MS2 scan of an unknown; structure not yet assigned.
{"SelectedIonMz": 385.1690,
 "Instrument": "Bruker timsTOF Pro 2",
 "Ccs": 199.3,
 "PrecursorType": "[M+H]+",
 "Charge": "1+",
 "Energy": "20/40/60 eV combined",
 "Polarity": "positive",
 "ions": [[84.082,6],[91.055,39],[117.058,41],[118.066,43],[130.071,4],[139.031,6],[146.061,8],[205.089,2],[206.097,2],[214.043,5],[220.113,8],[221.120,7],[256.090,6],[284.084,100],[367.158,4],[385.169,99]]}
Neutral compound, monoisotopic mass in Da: 384.1605. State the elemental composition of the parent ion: C22H26ClN2O2+. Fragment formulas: 284.084 C17H15ClNO+; 118.066 C8H8N+; 117.058 C8H7N+. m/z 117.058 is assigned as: C8H7N+. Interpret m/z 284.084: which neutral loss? C5H11NO. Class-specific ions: 91.055 = benzyl/tropylium, 84.082 = tetrahydropyridinium (piperidine type). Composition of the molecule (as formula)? C22H25ClN2O2. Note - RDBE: 11. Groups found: amide, alcohol, aniline nitrogen, benzene ring, piperidine, aryl chloride. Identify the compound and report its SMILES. O=C(c1cccc(NC2CC(c3ccccc3Cl)C2)c1)N1CCCC(O)C1.
